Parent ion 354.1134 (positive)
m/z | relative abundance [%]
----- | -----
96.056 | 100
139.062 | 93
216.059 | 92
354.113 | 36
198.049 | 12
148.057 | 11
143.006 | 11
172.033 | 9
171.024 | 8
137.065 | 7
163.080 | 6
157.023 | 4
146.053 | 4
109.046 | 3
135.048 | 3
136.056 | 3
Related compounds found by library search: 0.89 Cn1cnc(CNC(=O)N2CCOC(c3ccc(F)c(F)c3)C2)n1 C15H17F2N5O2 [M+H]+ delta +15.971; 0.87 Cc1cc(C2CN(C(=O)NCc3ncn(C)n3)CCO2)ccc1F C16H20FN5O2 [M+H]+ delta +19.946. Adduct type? [M+H]+. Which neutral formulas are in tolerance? C15H17ClFN5O2 (+1.8 ppm), C10H17F2N7O3S (-5.8 ppm), C14H22F2NO3PS (+10.0 ppm); 91 CHNOPSFCl formulas within 10 ppm. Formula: C15H17ClFN5O2. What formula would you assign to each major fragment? 216.059 C10H12ClFNO+, 198.049 C10H10ClFN+, 172.033 C8H8ClFN+, 148.057 C9H7FN+, 143.006 C7H5ClF+. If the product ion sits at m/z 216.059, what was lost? C5H6N4O. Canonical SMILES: Cn1cnc(CNC(=O)N2CCOC(c3ccc(F)c(Cl)c3)C2)n1. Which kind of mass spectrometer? Bruker timsTOF Pro 2. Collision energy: 20/40/60 eV combined. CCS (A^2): 173.7.
